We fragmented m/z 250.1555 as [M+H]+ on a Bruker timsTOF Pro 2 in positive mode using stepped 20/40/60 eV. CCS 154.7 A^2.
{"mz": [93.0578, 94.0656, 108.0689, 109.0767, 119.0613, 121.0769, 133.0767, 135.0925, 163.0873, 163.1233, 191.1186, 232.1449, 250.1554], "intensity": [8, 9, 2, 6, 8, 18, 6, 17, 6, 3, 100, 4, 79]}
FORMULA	C13H19N3O2
GROUPS	amide; alcohol; pyridine; piperidine
SMILES	Cc1cnccc1N1CCCC(O)(CC(N)=O)C1
